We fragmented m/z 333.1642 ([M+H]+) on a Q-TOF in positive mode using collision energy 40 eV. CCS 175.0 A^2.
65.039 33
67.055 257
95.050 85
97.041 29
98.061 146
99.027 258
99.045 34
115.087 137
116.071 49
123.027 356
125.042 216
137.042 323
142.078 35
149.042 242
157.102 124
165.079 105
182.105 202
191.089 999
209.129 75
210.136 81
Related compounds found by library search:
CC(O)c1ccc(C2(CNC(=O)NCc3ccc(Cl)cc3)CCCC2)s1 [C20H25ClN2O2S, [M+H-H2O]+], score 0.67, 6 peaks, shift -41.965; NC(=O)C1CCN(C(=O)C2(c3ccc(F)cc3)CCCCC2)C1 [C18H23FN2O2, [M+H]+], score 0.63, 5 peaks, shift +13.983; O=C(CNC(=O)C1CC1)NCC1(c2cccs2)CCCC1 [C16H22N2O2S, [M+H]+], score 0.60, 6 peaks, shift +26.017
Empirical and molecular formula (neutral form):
C18H24N2O2S
Determine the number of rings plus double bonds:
8
Identify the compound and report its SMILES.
Cc1ccc(SC2(C(=O)NC3CCC(=O)NC3)CCCC2)cc1
